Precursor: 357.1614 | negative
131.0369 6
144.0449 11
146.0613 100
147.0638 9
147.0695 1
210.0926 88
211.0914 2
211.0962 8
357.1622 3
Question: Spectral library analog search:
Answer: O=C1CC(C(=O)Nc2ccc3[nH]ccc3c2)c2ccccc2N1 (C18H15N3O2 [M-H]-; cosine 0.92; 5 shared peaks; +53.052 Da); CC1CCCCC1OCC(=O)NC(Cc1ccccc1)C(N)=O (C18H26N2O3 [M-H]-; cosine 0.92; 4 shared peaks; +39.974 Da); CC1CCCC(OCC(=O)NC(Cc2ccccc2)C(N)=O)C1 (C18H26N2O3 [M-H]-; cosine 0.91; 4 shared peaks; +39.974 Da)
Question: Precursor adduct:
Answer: [M-H]-
Question: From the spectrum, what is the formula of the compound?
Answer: C23H22N2O2
Question: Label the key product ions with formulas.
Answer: 210.0926 C14H12NO-, 146.0613 C9H8NO-, 144.0449 C9H6NO-
Question: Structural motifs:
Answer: amide, benzene ring, pyridine
Question: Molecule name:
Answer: 3'-methyl-N-(2-oxo-1,2,5,6,7,8-hexahydroquinolin-5-yl)-[1,1'-biphenyl]-3-carboxamide
Question: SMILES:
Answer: Cc1cccc(-c2cccc(C(=O)NC3CCCc4[nH]c(=O)ccc43)c2)c1
Question: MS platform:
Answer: Bruker timsTOF Pro 2
Question: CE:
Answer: stepped 20/40/60 eV
Question: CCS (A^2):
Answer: 201.0
